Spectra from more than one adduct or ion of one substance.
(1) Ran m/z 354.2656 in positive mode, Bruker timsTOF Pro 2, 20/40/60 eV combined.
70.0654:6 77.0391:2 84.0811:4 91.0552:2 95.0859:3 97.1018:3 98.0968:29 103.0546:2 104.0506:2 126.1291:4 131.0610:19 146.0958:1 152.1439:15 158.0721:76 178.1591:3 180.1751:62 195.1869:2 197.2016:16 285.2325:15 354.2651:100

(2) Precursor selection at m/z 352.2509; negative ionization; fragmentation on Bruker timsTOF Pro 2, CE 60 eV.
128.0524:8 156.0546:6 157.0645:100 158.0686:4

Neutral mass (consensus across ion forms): 353.2583 from 354.2656 as [M+H]+, 353.2582 from 352.2509 as [M-H]-
FORMULA	C21H31N5
FRAGMENTS	from the [M+H]+ precursor, 285.2325 C19H29N2+; 197.2016 C12H25N2+; 180.1751 C12H22N+; 158.0721 C9H8N3+; 98.0968 C6H12N+
SMILES	c1ccc(C(NC2CCN(CC3CCCCC3)CC2)c2nnc[nH]2)cc1
